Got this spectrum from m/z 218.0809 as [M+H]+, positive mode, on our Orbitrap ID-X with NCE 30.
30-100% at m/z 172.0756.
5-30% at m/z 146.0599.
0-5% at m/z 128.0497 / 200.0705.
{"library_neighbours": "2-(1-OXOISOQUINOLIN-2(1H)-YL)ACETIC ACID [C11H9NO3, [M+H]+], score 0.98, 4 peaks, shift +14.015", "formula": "C12H11NO3", "neutral_losses": "H2O (water) to 200.0705; CH2O2 (formic acid (or H2O + CO)) to 172.0756", "smiles": "CC(C(=O)O)n1ccc2ccccc2c1=O"}
